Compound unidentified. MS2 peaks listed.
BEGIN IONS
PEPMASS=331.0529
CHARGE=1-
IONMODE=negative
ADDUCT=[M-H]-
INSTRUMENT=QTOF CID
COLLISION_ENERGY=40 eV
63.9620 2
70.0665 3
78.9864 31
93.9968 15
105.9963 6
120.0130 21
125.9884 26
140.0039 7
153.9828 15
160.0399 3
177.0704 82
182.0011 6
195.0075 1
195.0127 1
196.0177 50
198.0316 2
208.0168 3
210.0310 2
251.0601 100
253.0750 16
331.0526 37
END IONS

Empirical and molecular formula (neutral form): C13H17ClN2O4S
Structural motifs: amide, phenol, sulfonamide, benzene ring, aryl chloride
Can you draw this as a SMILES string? CS(=O)(=O)N1CCCN(C(=O)c2ccc(O)c(Cl)c2)CC1
